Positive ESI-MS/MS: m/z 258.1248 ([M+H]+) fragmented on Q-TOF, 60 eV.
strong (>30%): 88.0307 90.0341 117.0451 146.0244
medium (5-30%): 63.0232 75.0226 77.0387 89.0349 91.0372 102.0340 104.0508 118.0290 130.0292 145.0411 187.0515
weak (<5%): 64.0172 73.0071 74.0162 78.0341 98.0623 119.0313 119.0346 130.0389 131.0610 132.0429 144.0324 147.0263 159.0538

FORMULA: C14H15N3O2
SMILES: Cc1nc(-c2ccc(C(=O)N3CCCC3)cc2)no1
